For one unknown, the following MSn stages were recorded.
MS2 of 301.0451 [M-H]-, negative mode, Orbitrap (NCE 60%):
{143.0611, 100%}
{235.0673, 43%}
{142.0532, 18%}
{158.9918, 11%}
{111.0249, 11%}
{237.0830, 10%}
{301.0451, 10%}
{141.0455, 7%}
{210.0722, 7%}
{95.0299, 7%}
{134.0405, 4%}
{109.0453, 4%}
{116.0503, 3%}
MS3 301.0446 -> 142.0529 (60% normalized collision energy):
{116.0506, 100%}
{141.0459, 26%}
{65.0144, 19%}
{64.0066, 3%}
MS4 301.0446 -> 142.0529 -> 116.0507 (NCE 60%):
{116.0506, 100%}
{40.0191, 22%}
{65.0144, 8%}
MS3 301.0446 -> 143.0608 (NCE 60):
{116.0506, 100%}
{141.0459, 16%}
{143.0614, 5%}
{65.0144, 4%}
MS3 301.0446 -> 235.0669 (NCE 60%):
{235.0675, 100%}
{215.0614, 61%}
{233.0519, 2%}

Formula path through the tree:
C15H10FN2O2S- -(C6H4FO2S)-> C9H6N2- -(CN)-> C8H6N-
C15H10FN2O2S- -(C6H3FO2S)-> C9H7N2-
- Deduce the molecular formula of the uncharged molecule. C15H11FN2O2S
- Structure, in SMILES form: c1cc(F)ccc1S(=O)(=O)Nc1cnc2ccccc2c1
- Identify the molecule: 4-FLUORO-N-(QUINOLIN-3-YL)BENZENESULFONAMIDE
